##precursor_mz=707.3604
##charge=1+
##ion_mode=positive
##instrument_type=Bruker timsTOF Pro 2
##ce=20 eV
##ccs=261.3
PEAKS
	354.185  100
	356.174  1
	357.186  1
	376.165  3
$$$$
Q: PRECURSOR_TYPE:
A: [2M+H]+
Q: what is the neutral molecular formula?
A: C17H27N3O3S
Q: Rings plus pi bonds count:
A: 6
